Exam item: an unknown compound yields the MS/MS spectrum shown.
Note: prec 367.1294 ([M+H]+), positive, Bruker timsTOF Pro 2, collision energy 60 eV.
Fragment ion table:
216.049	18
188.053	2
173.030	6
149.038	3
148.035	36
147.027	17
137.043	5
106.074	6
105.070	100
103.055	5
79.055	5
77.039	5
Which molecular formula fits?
C18H20F2N2O2S
In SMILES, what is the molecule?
Cc1ccc(Cc2nc(C(=O)N3CCC(O)(C(F)F)CC3)cs2)cc1
